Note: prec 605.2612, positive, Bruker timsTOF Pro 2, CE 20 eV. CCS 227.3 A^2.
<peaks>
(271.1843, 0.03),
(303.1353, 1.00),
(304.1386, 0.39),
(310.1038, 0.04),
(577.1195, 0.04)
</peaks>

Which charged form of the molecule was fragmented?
[2M+H]+
Empirical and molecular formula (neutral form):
C16H18N2O4
